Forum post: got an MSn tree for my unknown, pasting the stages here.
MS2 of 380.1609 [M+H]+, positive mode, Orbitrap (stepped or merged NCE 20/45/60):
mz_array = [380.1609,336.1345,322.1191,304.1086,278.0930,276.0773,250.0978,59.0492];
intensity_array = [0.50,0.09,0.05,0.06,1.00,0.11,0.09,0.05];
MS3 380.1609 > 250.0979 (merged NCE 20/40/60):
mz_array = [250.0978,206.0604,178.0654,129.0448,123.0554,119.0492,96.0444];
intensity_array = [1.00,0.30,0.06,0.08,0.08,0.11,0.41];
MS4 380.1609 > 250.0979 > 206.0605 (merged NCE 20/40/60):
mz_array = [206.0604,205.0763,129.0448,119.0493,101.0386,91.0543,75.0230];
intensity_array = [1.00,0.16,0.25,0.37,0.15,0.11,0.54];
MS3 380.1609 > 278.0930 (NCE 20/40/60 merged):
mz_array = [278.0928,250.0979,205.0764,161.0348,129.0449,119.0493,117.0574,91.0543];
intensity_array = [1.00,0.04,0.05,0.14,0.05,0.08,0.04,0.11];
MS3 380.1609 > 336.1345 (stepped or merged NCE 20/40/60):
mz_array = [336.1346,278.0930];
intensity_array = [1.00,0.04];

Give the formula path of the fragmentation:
C21H22N3O4+ -(C6H10O3)-> C15H12N3O+ -(CH4N2)-> C14H8NO+
C21H22N3O4+ -(C5H10O2)-> C16H12N3O2+
C21H22N3O4+ -(C2H4O)-> C19H18N3O3+
- Assigned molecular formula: C21H21N3O4
- Inferred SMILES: C#Cc1cccc(Nc2ncnc3cc(OCCOC)c(OCCO)cc23)c1
